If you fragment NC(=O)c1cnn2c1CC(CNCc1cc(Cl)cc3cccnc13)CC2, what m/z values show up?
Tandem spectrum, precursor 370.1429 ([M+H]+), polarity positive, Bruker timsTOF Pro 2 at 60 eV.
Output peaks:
81.045;2
106.065;3
114.047;3
119.061;2
121.076;4
140.050;9
141.058;98
149.071;3
161.071;14
176.027;100
191.037;3
